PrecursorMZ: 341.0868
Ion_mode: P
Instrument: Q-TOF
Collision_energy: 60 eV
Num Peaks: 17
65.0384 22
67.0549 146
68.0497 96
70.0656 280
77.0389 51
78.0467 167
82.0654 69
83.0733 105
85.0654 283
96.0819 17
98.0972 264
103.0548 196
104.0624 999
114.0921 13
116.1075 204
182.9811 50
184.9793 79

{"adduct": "[M+H]+", "formula": "C15H21BrN2O2", "fragments": "104.0624 C8H8+; 85.0654 C5H9O+; 70.0656 C4H8N+", "smiles": "CC(NC(=O)N(C)CC1CCCO1)c1ccc(Br)cc1"}
